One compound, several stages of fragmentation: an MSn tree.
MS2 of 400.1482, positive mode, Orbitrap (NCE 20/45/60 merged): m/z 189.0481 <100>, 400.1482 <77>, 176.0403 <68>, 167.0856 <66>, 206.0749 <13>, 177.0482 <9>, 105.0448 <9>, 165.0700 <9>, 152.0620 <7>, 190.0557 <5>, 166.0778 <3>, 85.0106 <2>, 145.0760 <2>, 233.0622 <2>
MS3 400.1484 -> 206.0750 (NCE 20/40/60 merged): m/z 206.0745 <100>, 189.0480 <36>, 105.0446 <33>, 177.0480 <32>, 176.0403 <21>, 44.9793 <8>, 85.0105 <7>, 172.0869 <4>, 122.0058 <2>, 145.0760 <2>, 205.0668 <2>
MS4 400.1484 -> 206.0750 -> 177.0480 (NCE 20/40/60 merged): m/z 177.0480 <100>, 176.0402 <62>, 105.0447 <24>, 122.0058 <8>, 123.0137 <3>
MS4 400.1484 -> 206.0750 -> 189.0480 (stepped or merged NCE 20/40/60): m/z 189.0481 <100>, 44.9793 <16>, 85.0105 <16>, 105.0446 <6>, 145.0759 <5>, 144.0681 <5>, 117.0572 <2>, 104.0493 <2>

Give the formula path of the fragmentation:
C24H22N3OS+ -(C14H10O)-> C10H12N3S+ -(CH3N)-> C9H9N2S+
C24H22N3OS+ -(C14H10O)-> C10H12N3S+ -(H3N)-> C10H9N2S+
1. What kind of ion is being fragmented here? [M+H]+
2. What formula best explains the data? C24H21N3OS
3. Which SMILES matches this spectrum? O=C(NCCc1csc(-c2ccncc2)n1)C(c1ccccc1)c1ccccc1
